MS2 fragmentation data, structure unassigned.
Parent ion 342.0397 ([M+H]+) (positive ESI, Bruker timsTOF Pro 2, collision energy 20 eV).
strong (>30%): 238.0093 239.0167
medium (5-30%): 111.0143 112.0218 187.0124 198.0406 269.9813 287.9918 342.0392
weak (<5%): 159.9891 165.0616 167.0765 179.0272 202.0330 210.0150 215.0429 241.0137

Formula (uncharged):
C15H16ClNO2S2
Annotation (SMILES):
O=S(Cc1csc(COc2ccc(Cl)cc2)n1)CC1CC1
Exam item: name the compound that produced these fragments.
2-[(4-chlorophenoxy)methyl]-4-(cyclopropylmethanesulfinylmethyl)-1,3-thiazole
